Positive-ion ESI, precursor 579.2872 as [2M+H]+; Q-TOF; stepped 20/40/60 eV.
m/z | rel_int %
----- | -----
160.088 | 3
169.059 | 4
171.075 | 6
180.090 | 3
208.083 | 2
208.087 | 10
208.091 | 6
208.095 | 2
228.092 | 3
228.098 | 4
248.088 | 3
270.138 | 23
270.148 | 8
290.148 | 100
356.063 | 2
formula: C13H18F3N3O
smiles: CC(C)N(C)C(=O)C1CCc2[nH]nc(C(F)(F)F)c2C1
